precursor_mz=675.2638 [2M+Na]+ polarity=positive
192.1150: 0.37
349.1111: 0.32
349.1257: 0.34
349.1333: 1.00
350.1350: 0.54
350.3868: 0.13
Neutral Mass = 326.1379
Formula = C17H18N4O3
Smiles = Cc1ccc2oc(C(=O)NC(C)(c3noc(C)n3)C3CC3)cc2n1
Name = N-[1-cyclopropyl-1-(5-methyl-1,2,4-oxadiazol-3-yl)ethyl]-5-methylfuro[3,2-b]pyridine-2-carboxamide
Instrument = Bruker timsTOF Pro 2
Collision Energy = stepped 20/40 eV
Ccs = 251.2
